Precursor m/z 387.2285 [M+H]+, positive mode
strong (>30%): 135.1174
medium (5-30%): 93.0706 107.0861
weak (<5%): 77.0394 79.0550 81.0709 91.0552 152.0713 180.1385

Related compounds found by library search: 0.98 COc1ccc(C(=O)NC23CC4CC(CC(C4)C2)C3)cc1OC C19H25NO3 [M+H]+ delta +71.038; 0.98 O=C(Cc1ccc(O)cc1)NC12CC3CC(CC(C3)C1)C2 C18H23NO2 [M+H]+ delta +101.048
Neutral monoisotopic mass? 386.2206
Composition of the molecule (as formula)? C22H30N2O4
Formula, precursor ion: C22H31N2O4+
Structure, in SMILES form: COc1cc(NC(=O)CCNC(=O)C23CC4CC(CC(C4)C2)C3)ccc1OC
Instrument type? Bruker timsTOF Pro 2
Which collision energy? 60 eV
CCS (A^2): 205.3
